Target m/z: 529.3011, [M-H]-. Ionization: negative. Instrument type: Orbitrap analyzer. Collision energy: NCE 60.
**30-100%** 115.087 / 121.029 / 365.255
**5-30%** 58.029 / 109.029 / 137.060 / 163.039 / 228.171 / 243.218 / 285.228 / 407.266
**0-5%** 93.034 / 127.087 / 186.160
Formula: C28H42N4O6
Groups: amide, phenol, primary amine, secondary amine, benzene ring
Smiles: NCCCN(CCCCNCCCNC(=O)CCc1ccc(O)c(O)c1)C(=O)CCc1ccc(O)c(O)c1
Name: Kukoamine B
Reported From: Solanum tuberosum, Lycium chinense
